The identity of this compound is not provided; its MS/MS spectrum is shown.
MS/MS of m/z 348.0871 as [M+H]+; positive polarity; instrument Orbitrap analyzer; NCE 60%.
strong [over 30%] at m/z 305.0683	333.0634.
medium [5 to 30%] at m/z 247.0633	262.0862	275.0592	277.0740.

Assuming [M+H]+, what neutral mass results? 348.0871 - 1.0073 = 347.0798 Da.
5 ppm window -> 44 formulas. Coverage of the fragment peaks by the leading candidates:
C13H13N7O3S -0.7 ppm, 100%
C20H13NO5 +1.3 ppm, 100%
C12H14F5NO5 +1.8 ppm, 100%
C10H11F2N7O5 +2.5 ppm, 100%
C12H17N3O7S +3.2 ppm, 100%
Rather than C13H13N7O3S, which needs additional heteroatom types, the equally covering C20H13NO5 is selected (+1.3 ppm, RDBE 15).
Annotated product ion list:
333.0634 C19H11NO5+, loss of a methyl radical (CH3)
305.0683 C18H11NO4+, loss of C2H3O
277.0740 C17H11NO3+, loss of C3H3O2
275.0592 C17H9NO3+, loss of C3H5O2
262.0862 C17H12NO2+, loss of C3H2O3
Annotated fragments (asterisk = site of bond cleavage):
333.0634 *n1c(=O)c2c3c(ccc2c2ccc4cc5c(cc4c21)OCO5)OCO3
NP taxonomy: Alkaloids / Tyrosine alkaloids / Isoquinoline alkaloids
Best-documented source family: Papaveraceae
Best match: Hydroxysanguinarine (C20H13NO5), SMILES Cn1c(=O)c2c3c(ccc2c2ccc4cc5c(cc4c21)OCO5)OCO3
